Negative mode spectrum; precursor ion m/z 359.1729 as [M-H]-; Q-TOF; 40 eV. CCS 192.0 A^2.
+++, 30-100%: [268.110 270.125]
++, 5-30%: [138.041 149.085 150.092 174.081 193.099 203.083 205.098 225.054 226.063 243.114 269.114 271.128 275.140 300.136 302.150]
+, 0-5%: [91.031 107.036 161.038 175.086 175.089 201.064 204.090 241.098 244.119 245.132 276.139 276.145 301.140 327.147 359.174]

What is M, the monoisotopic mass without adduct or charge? 360.1798
Possible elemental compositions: C11H24N10O2S (-0.7 ppm), C18H24N4O4 (+1.2 ppm), C10H28N6O6S (+3.0 ppm), C16H21FN8O (-5.7 ppm), C13H30F2N4OS2 (-7.6 ppm); 58 CHNOPSFCl formulas within 10 ppm
From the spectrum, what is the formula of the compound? C18H24N4O4
Which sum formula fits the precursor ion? C18H23N4O4-
Which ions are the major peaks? 275.140 C15H19N2O3-, 270.125 C15H16N3O2-, 268.110 C15H14N3O2-, 243.114 C14H15N2O2-, 205.098 C11H13N2O2-
Propose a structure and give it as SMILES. COC1CC(c2nnc(C)o2)N(C(=O)c2cc(O)nc(CC(C)C)c2)C1
